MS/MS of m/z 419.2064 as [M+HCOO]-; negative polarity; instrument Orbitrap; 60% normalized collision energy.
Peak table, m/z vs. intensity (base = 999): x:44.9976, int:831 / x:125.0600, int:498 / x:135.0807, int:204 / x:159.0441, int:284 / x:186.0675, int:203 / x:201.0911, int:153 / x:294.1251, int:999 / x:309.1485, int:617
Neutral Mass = 374.2093
Candidate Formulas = C17H30F4O4 (+0.5 ppm), C16H23FN10 (-2.5 ppm), C10H31ClN10OS (-2.6 ppm), C22H30O5 (-3.0 ppm), C26H30S (+3.7 ppm); 27 CHNOPSFCl formulas within 5 ppm
Formula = C22H30O5
Groups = ketone; alcohol; steroid-type tetracycle
Smiles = CC1CC2C(C(O)CC3(C)C2CCC3(O)C(=O)CO)C2(C)C=CC(=O)C=C12
Name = methylprednisolone
